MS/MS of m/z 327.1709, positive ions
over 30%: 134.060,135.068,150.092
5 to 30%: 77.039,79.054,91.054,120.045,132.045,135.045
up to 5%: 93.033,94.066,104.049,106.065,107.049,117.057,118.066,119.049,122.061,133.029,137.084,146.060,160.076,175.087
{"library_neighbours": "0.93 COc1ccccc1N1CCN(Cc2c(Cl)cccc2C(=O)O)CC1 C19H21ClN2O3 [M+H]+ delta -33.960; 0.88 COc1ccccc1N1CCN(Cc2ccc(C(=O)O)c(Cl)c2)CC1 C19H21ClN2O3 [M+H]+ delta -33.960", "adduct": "[M+H]+", "neutral_mass": "326.1630", "formula": "C19H22N2O3", "precursor_ion": "C19H23N2O3+", "smiles": "COc1ccccc1N1CCN(Cc2ccccc2C(=O)O)CC1", "instrument": "Bruker timsTOF Pro 2", "collision_energy": "60 eV", "ccs": "178.1"}
